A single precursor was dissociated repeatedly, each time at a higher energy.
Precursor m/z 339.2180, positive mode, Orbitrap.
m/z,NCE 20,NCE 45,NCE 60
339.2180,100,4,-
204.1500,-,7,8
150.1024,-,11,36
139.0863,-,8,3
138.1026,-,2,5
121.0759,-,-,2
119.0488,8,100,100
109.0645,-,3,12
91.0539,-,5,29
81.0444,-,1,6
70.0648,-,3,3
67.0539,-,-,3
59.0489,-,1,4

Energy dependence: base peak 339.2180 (C20H27N4O+) at low CE -> 119.0488 (C8H7O+) at high CE.
adduct	[M+H]+
fragments	150.1024 C8H12N3+; 119.0488 C8H7O+; 91.0539 C7H7+
formula	C20H26N4O
smiles	Cc1ccccc1C(=O)NC1CCN(c2ccnc(C(C)C)n2)CC1
